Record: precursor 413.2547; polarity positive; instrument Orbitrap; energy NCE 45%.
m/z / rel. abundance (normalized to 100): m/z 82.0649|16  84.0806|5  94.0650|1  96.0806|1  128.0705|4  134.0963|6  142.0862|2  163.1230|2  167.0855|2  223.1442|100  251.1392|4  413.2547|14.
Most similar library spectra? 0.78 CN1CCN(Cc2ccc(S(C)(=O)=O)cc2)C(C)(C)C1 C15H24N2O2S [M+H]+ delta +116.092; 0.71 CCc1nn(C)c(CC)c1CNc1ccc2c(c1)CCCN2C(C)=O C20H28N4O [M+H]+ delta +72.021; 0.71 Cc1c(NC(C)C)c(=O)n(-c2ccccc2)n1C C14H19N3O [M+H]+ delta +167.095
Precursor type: [M+H]+
What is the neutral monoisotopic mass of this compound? 412.2474
Formulas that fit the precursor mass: C23H32N4O3 (0.0 ppm), C18H33ClN8O (+2.0 ppm), C16H29FN10O2 (+3.7 ppm); 31 CHNOPSFCl formulas within 5 ppm
Predicted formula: C23H32N4O3
What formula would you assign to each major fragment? 223.1442 C12H19N2O2+; 134.0963 C9H12N+; 82.0649 C5H8N+
Write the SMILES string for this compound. C(=O)(CN1C2CCC1CC1(C2)CN(C)C(=O)CO1)N1CCN(c2ccccc2)CC1
